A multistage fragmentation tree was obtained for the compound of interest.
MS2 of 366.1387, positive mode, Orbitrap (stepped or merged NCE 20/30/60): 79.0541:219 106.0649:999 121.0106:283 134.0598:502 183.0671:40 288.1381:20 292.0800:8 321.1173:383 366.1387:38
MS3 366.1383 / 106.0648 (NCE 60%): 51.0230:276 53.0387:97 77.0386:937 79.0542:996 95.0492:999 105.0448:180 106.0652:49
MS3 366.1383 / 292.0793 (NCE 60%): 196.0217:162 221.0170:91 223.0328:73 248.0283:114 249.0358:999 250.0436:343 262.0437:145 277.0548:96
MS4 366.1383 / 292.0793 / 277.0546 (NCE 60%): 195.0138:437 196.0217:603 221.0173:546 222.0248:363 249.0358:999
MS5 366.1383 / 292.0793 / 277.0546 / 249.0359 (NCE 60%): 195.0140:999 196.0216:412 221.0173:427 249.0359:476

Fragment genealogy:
C19H20N5OS+, minus C12H12N4OS gives C7H8N+
- What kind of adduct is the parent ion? [M+H]+
- Chemical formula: C19H19N5OS
- SMILES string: CCc1c(C#N)c(SC(C(N)=O)c2ccccc2)nc(N(C)C)c1C#N
